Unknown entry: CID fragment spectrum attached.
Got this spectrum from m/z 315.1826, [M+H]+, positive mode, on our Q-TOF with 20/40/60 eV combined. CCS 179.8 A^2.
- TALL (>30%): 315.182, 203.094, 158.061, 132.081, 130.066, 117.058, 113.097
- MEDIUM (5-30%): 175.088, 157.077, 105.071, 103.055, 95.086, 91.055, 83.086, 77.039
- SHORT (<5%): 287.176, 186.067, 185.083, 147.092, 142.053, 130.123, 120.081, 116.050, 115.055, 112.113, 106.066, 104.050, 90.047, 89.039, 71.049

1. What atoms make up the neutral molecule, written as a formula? C17H22N4O2
2. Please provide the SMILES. CCCC1(NC(=O)c2cn(-c3ccc(C)cc3)nn2)CCOC1
3. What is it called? 1-(4-methylphenyl)-N-(3-propyloxolan-3-yl)-1H-1,2,3-triazole-4-carboxamide
